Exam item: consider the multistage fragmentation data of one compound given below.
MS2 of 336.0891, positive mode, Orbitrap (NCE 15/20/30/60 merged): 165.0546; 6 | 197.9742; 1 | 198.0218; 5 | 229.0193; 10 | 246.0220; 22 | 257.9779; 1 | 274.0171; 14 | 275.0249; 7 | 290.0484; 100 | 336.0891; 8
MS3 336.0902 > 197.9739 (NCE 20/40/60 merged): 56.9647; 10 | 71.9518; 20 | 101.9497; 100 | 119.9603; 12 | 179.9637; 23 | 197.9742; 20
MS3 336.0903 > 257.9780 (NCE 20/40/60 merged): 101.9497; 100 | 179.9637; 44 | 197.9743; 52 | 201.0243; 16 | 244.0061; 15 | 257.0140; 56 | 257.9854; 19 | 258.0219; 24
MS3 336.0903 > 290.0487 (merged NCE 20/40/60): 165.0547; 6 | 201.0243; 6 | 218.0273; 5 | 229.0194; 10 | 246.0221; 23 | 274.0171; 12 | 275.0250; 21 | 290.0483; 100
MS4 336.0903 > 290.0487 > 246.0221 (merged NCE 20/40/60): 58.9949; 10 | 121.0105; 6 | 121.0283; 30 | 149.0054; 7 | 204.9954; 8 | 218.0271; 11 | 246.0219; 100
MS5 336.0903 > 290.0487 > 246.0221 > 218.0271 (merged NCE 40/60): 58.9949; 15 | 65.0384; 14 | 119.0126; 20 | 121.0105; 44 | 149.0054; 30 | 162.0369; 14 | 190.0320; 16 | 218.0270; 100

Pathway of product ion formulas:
C16H18NO5S+ -(C2H6O)-> C14H12NO4S+ -(C2H4O)-> C12H8NO3S+ -(CO)-> C11H8NO2S+
Adduct: [M+H]+
Formula: C16H17NO5S
Smiles: CCOC(=O)c1nc(C)sc1C(=O)c1ccc(OC)c(OC)c1
